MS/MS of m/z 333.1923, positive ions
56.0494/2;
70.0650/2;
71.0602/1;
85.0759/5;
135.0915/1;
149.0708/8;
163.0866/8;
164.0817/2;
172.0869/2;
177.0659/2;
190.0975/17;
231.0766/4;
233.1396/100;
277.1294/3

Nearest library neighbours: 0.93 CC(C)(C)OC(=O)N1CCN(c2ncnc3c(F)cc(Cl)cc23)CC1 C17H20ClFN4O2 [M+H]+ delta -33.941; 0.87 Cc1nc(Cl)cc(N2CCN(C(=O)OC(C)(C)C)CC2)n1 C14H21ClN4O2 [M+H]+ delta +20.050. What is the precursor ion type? [M+H]+. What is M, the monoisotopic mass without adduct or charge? 332.1848. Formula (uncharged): C17H24N4O3. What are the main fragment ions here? 277.1294 C13H17N4O3+; 233.1396 C12H17N4O+; 190.0975 C10H12N3O+; 149.0708 C8H9N2O+; 85.0759 C4H9N2+. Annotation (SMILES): CC1CC(=O)c2ncnc(N3CCN(C(=O)OC(C)(C)C)CC3)c21. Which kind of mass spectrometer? Orbitrap ID-X. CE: 60% (normalized).
